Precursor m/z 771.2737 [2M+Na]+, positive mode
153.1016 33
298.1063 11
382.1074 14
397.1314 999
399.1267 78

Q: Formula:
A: C18H22N4O3S
Q: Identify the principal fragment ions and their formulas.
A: 153.1016 C8H13N2O+
Q: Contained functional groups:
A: amide, methoxy, furan, pyrazole, thiazole
Q: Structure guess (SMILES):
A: CCc1nn(C)c(OC)c1CNC(=O)c1sc(-c2ccc(C)o2)nc1C
Q: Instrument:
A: Bruker timsTOF Pro 2
Q: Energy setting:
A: 40 eV
Q: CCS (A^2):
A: 262.7
